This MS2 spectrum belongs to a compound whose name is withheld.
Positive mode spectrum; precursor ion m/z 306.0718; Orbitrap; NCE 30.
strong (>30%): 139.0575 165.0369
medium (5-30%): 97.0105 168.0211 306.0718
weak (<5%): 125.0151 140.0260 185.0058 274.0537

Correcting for [M+H]+, the parent compound comes out at 306.0718 - 1.0073 = 305.0645 Da.
Mass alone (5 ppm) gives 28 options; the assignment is C16H16ClNOS, error +1.3 ppm, RDBE 9.
How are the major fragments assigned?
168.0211 C8H7ClNO+, loss of C8H10S
165.0369 C9H9OS+, loss of C7H8ClN
139.0575 C8H11S+, loss of C8H6ClNO
97.0105 C5H5S+, loss of C11H12ClNO
Interpreted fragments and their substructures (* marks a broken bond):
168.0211 *C(=O)Nc1cc(Cl)ccc1C
165.0369 *C(=O)c1csc2c1CCCC2
139.0575 *c1csc2c1CCCC2
This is N-(5-chloro-2-methylphenyl)-4,5,6,7-tetrahydro-1-benzothiophene-3-carboxamide (C16H16ClNOS): Cc1ccc(Cl)cc1NC(=O)c1csc2c1CCCC2
